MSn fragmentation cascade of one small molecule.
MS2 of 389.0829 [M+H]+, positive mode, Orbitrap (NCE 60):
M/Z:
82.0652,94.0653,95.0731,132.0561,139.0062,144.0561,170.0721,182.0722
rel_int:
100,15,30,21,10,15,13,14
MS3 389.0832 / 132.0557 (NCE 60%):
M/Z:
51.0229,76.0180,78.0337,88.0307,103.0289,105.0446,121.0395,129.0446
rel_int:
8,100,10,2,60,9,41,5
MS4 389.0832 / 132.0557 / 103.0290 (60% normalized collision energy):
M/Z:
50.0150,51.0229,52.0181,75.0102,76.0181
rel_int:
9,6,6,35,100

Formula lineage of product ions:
C18H18ClN4O2S+, minus C11H12ClNO2S gives C7H6N3+, minus CH3N gives C6H3N2+
Top-ranked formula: C18H17ClN4O2S. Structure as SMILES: C12CN(c3ccc(C#N)cn3)CC1CCN2S(=O)(=O)c1ccccc1Cl.
